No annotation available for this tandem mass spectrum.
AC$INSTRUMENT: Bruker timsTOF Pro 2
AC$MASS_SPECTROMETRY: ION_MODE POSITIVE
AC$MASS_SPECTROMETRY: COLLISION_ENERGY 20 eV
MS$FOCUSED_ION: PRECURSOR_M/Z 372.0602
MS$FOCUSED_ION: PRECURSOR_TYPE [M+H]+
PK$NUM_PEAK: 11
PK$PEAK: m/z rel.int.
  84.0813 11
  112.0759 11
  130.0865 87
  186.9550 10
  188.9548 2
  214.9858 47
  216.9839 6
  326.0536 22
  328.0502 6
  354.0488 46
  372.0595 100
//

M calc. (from [M+H]+): 372.0602 - 1.0073 = 371.0529 Da
The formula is C16H19BrFNO3 (-0.8 ppm, RDBE 7).
Key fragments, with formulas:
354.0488 C16H18BrFNO2+, loss of water (H2O)
326.0536 C15H18BrFNO+, loss of formic acid (or H2O + CO) (CH2O2)
214.9858 C9H9BrF+, loss of C7H11NO3
186.9550 C7H5BrF+, loss of C9H15NO3
130.0865 C6H12NO2+, loss of C10H8BrFO
112.0759 C6H10NO+, loss of C10H10BrFO2
84.0813 C5H10N+, loss of C11H10BrFO3; tetrahydropyridinium (piperidine type)
Structural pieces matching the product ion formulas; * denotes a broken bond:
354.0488 *C(=O)C1CCCN(C(=O)C(C)Cc2ccc(F)c(Br)c2)C1
326.0536 *C1CCCN(C(=O)C(C)Cc2ccc(F)c(Br)c2)C1
214.9858 *C(C)Cc1ccc(F)c(Br)c1
186.9550 *Cc1ccc(F)c(Br)c1
Correct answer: CC(Cc1ccc(F)c(Br)c1)C(=O)N1CCCC(C(=O)O)C1 with formula C16H19BrFNO3
